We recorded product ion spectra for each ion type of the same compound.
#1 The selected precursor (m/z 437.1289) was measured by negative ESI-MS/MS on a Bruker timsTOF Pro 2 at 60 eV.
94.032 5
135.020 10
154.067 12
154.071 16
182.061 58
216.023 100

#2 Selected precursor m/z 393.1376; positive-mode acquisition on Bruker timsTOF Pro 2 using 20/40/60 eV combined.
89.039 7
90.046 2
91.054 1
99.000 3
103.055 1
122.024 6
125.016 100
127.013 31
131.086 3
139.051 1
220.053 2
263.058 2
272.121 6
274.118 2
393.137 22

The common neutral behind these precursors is 392.1307 from 437.1289 as [M+HCOO]-, 392.1303 from 393.1376 as [M+H]+.
Molecular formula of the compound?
C23H21ClN2O2
Exercise: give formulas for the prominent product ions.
from the [M+H]+ precursor, 131.086 C10H11+; 125.016 C7H6Cl+; 122.024 C6H4NO2+; 89.039 C7H5+
What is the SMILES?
O=C(NCC1(c2ccccc2)CC1)c1ccc(=O)n(Cc2ccccc2Cl)c1
